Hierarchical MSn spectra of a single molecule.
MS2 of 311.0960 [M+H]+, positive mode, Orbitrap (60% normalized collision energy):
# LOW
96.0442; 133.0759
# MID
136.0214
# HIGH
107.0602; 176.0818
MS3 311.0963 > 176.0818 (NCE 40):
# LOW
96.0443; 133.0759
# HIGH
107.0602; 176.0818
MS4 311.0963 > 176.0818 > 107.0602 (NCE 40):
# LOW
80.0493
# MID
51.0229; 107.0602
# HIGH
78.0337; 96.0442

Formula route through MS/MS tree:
C16H15N4OS+ -(C7H5NS)-> C9H10N3O+ -(C3H3NO)-> C6H7N2+
{"formula": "C16H14N4OS", "smiles": "O=C(NC1CN(c2ccccn2)C1)c1nc2ccccc2s1", "name": "N-[1-(pyridin-2-yl)azetidin-3-yl]-1,3-benzothiazole-2-carboxamide"}
